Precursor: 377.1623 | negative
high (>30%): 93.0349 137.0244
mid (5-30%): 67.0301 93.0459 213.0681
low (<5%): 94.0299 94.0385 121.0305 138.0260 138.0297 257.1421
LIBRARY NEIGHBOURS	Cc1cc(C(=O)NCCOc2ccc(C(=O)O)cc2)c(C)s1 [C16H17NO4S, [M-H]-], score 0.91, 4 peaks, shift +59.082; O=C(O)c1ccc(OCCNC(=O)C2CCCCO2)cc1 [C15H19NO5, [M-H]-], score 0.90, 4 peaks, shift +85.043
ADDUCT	[M-H]-
CANDIDATE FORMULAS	C14H22N10OS (-0.8 ppm), C21H22N4O3 (+1.0 ppm), C15H26F4O6 (+8.0 ppm), C10H28Cl2N8O3 (+9.1 ppm), C26H22N2O (-9.6 ppm); 87 CHNOPSFCl formulas within 10 ppm
FORMULA	C21H22N4O3
PRECURSOR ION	C21H21N4O3-
SMILES	O=C(NC1CC(Cn2cccn2)CC1O)c1ccccc1Oc1cccnc1
NAME	rac-N-[(1R,2R)-2-hydroxy-4-[(1H-pyrazol-1-yl)methyl]cyclopentyl]-2-(pyridin-3-yloxy)benzamide
INSTRUMENT	Bruker timsTOF Pro 2
COLLISION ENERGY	40 eV
CCS	187.6
